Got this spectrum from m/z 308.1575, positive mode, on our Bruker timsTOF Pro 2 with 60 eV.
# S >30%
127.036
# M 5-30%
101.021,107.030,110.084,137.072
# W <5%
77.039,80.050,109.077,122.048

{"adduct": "[M+H]+", "formula": "C16H19F2N3O", "smiles": "CCN(Cc1c(F)cccc1F)C(=O)c1c(C)nn(C)c1C"}
